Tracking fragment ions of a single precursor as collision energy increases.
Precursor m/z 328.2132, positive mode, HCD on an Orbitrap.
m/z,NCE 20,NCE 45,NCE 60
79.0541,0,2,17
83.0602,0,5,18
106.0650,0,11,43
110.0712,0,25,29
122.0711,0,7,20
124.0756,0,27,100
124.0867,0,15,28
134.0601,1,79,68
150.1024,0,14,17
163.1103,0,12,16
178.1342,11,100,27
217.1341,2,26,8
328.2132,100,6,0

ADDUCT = [M+H]+
FRAGMENTS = 217.1341 C13H17N2O+; 178.1342 C10H16N3+; 163.1103 C9H13N3+; 150.1024 C8H12N3+; 134.0601 C8H8NO+; 124.0867 C6H10N3+; 122.0711 C6H8N3+; 110.0712 C5H8N3+
FORMULA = C18H25N5O
SMILES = CCc1cncc(C(=O)NC2CCCN(c3cc(C)nn3C)C2)c1
